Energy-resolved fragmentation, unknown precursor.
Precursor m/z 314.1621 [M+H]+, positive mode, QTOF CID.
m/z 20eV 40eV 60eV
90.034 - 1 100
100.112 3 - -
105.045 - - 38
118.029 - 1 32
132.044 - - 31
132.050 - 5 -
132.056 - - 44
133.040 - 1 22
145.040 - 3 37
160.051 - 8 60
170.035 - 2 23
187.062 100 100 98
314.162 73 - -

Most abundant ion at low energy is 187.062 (C9H7N4O+); at high energy it is 90.034 (C6H4N+).
Question: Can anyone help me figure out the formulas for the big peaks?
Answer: 187.062 C9H7N4O+, 170.035 C9H4N3O+, 133.040 C7H5N2O+, 132.044 C8H6NO+, 118.029 C7H4NO+, 105.045 C6H5N2+, 90.034 C6H4N+
Question: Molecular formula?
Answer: C16H19N5O2
Question: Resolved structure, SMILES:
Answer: C=C(C)CN(CC)C(=O)C(=O)Nc1ccc(-n2cncn2)cc1
Question: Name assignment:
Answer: N-ethyl-N-(2-methylprop-2-en-1-yl)-N'-[4-(1H-1,2,4-triazol-1-yl)phenyl]ethanediamide
